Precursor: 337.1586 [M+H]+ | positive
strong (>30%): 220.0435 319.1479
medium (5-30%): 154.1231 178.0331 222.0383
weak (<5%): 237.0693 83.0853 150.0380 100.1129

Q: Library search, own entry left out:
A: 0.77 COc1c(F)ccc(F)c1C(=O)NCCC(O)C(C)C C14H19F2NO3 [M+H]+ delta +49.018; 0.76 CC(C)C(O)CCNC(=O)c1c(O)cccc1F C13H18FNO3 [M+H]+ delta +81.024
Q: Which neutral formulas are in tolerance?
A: C17H24N2O3S (+1.7 ppm), C11H25N6O2PS (+4.7 ppm), C14H22F2N2O5 (+4.9 ppm); 50 CHNOPSFCl formulas within 10 ppm
Q: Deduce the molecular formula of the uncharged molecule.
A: C17H24N2O3S
Q: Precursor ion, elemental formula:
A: C17H25N2O3S+
Q: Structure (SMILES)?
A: CC(C)C(C)(O)CNC(=O)CCN1C(=O)CSc2ccccc21
Q: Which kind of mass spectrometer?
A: Bruker timsTOF Pro 2
Q: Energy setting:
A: 20 eV
Q: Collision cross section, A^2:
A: 180.8
